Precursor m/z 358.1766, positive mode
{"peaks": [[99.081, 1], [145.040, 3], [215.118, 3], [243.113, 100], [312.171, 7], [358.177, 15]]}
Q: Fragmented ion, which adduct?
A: [M+H]+
Q: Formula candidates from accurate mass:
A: C19H23N3O4 (+1.3 ppm), C14H24ClN7O2 (+3.7 ppm), C13H28ClN3O6 (+7.4 ppm); 55 CHNOPSFCl formulas within 10 ppm
Q: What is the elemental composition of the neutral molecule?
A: C19H23N3O4
Q: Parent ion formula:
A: C19H24N3O4+
Q: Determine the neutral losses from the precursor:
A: CH2O2 (formic acid (or H2O + CO)) to 312.171
Q: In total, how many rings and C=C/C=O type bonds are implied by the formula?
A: 10
Q: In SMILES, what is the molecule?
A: c1cc(C(=O)N2CCCC2C(=O)O)cc(-c2noc(CC(C)(C)C)n2)c1
Q: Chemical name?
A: (2R)-1-{3-[5-(2,2-dimethylpropyl)-1,2,4-oxadiazol-3-yl]benzoyl}pyrrolidine-2-carboxylic acid
Q: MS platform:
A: Bruker timsTOF Pro 2
Q: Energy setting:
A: 20/40/60 eV combined
Q: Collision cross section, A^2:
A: 194.7
